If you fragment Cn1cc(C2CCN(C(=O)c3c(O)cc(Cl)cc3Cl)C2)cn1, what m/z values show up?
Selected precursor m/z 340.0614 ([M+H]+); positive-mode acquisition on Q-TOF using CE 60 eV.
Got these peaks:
188.9507 | 1.000 <C7H3Cl2O2+>
152.1183 | 0.078 <C8H14N3+>
135.0922 | 0.114 <C8H11N2+>
133.0763 | 0.050 <C8H9N2+>
132.9609 | 0.725 <C5H3Cl2+>
123.0920 | 0.259 <C7H11N2+>
119.0605 | 0.049 <C7H7N2+>
109.0763 | 0.125 <C6H9N2+>
108.0809 | 0.085 <C7H10N+>
96.9843 | 0.094 <C5H2Cl+>
95.0608 | 0.292 <C5H7N2+>
94.0653 | 0.156 <C6H8N+>
93.0573 | 0.085 <C6H7N+>
83.0611 | 0.045 <C4H7N2+>
82.0657 | 0.085 <C5H8N+>
72.9847 | 0.044
